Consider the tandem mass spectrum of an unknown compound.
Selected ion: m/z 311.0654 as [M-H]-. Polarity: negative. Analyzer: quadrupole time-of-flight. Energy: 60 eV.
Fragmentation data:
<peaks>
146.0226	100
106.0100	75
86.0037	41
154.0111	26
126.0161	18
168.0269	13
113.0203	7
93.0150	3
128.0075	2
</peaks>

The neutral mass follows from [M-H]- as 311.0654 + 1.0073 = 312.0727 Da.
Accurate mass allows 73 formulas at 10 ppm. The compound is C14H11F3N2O3 (+1.6 ppm, 9 rings plus double bonds).
Which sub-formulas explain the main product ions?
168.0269 C8H4F2NO-, loss of C6H6FNO2
154.0111 C7H2F2NO-, loss of C7H8FNO2
146.0226 C6H3F3N-, loss of C8H7NO3
126.0161 C6H2F2N-, loss of C8H8FNO3
113.0203 C6H3F2-, loss of C8H7FN2O3
106.0100 C6HFN-, loss of C8H9F2NO3
Substructures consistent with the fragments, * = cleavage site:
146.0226 *Nc1ccc(F)c(F)c1F
Best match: O=C(CCNC(=O)c1ccco1)Nc1ccc(F)c(F)c1F [C14H11F3N2O3]
